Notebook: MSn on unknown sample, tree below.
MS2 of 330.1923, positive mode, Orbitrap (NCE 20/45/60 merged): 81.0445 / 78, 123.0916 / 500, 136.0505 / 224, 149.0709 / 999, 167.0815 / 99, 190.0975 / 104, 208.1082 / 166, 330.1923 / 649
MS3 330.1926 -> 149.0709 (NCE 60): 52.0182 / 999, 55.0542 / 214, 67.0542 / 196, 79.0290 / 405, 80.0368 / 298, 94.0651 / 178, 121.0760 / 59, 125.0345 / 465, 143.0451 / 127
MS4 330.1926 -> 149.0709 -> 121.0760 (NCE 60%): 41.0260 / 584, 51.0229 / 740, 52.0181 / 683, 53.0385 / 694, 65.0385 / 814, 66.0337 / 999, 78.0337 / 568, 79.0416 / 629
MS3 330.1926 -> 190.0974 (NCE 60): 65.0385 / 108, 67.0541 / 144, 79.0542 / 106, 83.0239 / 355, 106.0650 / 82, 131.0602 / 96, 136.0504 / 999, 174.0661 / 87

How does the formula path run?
C17H24N5O2+ -(C9H15N3O)-> C8H9N2O+ -(CO)-> C7H9N2+
C17H24N5O2+ -(C7H12N2O)-> C10H12N3O+
Precursor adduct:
[M+H]+
Molecular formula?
C17H23N5O2
What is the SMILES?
Cn1nc(C2CCCOC2)cc1NC(=O)c1cnc2n1CCCC2
